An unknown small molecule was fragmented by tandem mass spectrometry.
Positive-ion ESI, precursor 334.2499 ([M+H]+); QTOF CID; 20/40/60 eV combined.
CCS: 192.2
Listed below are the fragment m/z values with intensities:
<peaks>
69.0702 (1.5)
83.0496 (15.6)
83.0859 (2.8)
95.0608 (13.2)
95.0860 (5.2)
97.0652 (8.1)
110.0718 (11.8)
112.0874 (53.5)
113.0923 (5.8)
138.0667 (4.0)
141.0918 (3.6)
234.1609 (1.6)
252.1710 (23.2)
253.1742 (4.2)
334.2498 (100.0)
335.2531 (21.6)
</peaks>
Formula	C19H31N3O2
Groups	amide; pyrazole
Smiles	O=C(Nc1c(C)nn(C2CCCCC2)c1C)C(C)C1CCOCC1
Name	N-(1-cyclohexyl-3,5-dimethyl-1H-pyrazol-4-yl)-2-(oxan-4-yl)propanamide
